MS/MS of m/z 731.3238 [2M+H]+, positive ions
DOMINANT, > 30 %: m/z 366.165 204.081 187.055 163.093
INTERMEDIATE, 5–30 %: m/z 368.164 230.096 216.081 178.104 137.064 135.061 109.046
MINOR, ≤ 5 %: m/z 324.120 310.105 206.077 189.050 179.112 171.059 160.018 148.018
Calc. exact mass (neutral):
365.1573
Formula:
C18H24FN3O2S
Determine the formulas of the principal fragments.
135.061 C9H8F+
Compound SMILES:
CC(C)Cn1cnc(S(=O)(=O)N2CC(c3ccc(F)cc3)CC2C)c1
Instrument:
Bruker timsTOF Pro 2
Which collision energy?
60 eV
CCS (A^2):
268.2
